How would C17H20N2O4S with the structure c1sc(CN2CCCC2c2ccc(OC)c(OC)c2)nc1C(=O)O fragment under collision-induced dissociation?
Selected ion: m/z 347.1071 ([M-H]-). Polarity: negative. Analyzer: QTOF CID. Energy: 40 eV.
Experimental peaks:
**high (30-100%)** 303.1187 [C16H19N2O2S-],190.0879 [C11H12NO2-],175.0641 [C10H9NO2-]
**low (0-5%)** 240.0905,149.0604 [C9H9O2-],96.9995 [C4H3NS-],255.1157,147.0454 [C9H7O2-]
CCS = 185.4
